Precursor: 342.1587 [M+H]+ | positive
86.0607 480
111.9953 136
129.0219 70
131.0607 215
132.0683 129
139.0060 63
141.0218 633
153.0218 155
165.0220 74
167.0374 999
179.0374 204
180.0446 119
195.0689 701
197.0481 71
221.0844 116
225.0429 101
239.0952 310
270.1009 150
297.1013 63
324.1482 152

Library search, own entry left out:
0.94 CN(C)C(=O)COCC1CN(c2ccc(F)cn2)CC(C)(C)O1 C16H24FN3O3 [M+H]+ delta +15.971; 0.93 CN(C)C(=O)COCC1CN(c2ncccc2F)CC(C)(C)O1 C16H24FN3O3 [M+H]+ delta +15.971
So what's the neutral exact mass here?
341.1506
Formulas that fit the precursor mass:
C16H24ClN3O3 (+2.4 ppm), C12H17F2N9O (-2.9 ppm), C14H21ClFN7 (-4.9 ppm), C14H28FNO3S2 (+5.7 ppm), C16H27Cl2F2N (+7.5 ppm); 44 CHNOPSFCl formulas within 10 ppm
Formula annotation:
C16H24ClN3O3
Identify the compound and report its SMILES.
CN(C)C(=O)COCC1CN(c2ccc(Cl)cn2)CC(C)(C)O1
MS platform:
Bruker timsTOF Pro 2
Which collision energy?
40 eV
CCS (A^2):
177.4
